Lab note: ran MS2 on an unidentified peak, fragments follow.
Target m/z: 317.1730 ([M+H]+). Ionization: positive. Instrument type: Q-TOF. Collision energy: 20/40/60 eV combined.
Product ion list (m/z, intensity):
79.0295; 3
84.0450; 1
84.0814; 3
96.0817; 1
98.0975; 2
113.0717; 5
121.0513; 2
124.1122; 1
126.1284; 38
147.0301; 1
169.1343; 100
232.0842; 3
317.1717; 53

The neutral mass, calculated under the [M+H]+ assumption, is 317.1730 - 1.0073 = 316.1657 Da.
34 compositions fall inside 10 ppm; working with C15H20N6O2 (+3.0 ppm; RDBE 9).
Explained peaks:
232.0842 C10H10N5O2+, loss of piperidine (C5H11N)
169.1343 C9H17N2O+, loss of C6H4N4O
126.1284 C8H16N+, loss of C7H5N5O2
113.0717 C5H9N2O+, loss of C10H12N4O
Bond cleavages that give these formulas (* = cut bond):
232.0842 *CC(C)NC(=O)c1nc(-c2cnccn2)no1
169.1343 *C(=O)NC(C)CN1CCCCC1
126.1284 *C(C)CN1CCCCC1
Structure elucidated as CC(CN1CCCCC1)NC(=O)c1nc(-c2cnccn2)no1; its formula is C15H20N6O2.
